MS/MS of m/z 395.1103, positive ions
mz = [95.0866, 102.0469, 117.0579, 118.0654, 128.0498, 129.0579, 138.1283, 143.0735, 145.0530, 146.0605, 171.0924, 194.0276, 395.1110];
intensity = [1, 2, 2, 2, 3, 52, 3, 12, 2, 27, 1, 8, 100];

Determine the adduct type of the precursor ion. [M+H]+. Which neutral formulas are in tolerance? C14H25ClF2O6S (+0.5 ppm), C18H22N2O4S2 (+2.3 ppm), C16H19N4O6P (-3.0 ppm); 188 CHNOPSFCl formulas within 10 ppm. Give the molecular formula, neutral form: C18H22N2O4S2. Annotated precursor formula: C18H23N2O4S2+. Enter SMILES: O=S(=O)(c1ccc2ncccc2c1)N1CCS(=O)(=O)C2(CCCCC2)C1. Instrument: Bruker timsTOF Pro 2. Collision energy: stepped 20/40/60 eV. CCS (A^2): 197.4.
